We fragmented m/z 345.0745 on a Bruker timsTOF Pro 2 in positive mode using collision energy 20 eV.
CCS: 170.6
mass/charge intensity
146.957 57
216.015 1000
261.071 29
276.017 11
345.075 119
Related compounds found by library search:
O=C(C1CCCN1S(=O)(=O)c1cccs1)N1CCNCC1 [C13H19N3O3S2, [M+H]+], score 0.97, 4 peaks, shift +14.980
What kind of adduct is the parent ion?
[M+H]+
Formula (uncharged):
C14H17FN2O3S2
What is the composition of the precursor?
C14H18FN2O3S2+
Main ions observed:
146.957 C4H3O2S2+
Structure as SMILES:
O=S(=O)(c1cccs1)N1CCCC1C(=O)N1CCC=C(F)C1
What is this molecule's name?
5-fluoro-1-[1-(thiophene-2-sulfonyl)pyrrolidine-2-carbonyl]-1,2,3,6-tetrahydropyridine
